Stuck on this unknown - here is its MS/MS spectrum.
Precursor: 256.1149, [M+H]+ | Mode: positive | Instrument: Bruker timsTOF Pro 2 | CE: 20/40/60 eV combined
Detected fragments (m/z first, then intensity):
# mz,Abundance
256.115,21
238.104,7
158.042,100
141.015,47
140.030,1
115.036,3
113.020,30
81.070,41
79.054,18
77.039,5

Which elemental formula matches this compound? C13H15F2NO2
Structure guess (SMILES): O=C(NC1CCC(O)CC1)c1cc(F)cc(F)c1
Compound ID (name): 3,5-difluoro-N-(4-hydroxycyclohexyl)benzamide
